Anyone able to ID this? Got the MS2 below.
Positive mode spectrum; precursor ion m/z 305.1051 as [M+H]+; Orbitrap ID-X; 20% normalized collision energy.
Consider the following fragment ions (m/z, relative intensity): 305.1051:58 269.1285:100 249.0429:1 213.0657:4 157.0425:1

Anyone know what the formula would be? C16H17ClN2O2. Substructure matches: amide, benzene ring, pyridine, aryl chloride. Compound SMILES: CCCCOc1cccc(C(=O)Nc2cccnc2Cl)c1.
